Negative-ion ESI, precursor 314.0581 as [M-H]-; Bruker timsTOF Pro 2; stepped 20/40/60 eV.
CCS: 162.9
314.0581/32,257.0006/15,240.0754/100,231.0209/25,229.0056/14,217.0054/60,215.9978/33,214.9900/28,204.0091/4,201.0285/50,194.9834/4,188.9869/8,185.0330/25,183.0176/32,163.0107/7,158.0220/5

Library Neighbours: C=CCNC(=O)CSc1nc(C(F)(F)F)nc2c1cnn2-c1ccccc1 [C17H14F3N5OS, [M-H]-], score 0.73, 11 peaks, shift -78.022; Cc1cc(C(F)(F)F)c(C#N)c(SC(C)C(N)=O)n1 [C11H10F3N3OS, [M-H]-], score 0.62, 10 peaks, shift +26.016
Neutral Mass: 315.0653
Formula: C13H12F3N3OS
Precursor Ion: C13H11F3N3OS-
Smiles: Cc1cc(C(F)(F)F)c(C#N)c(SCC(=O)NC2CC2)n1
Name: 2-{[3-cyano-6-methyl-4-(trifluoromethyl)pyridin-2-yl]sulfanyl}-N-cyclopropylacetamide
